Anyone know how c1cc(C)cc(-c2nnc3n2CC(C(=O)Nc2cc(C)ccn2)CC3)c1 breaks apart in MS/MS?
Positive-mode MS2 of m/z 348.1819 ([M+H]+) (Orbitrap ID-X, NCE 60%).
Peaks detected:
65.0385(7) "C5H5+";95.0603(24) "C5H7N2+";96.0443(19) "C5H6NO+";109.0760(45) "C6H9N2+";110.0600(24);118.0651(22);121.0760(22) "C7H9N2+";133.0761(5) "C8H9N2+";135.0552(9) "C7H7N2O+";210.1028(9) "C13H12N3+";212.1184(100) "C13H14N3+";240.1133(21) "C14H14N3O+"
